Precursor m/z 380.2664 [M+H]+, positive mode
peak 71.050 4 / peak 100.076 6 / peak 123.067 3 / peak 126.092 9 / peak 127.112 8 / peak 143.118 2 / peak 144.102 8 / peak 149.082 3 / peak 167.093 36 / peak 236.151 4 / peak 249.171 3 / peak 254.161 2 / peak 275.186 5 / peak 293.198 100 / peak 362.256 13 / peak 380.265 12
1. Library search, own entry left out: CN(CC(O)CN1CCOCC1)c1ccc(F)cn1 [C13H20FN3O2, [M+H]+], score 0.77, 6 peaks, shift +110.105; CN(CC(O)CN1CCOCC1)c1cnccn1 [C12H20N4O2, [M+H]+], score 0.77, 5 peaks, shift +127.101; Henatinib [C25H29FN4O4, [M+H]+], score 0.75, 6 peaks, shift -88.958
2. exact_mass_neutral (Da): 379.2583
3. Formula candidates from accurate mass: C19H33N5O3 (+2.1 ppm), C16H37N5O3S (-6.8 ppm), C14H31F2N9O (-7.5 ppm); 18 CHNOPSFCl formulas within 10 ppm
4. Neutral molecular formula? C19H33N5O3
5. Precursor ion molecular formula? C19H34N5O3+
6. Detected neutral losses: H2O (water) to 362.256; C4H9NO (morpholine) to 293.198
7. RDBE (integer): 6
8. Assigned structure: CC(C)C1OCCCC1Nc1cc(NCC(O)CN2CCOCC2)ncn1
9. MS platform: Bruker timsTOF Pro 2
10. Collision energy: 40 eV
11. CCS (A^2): 204.7
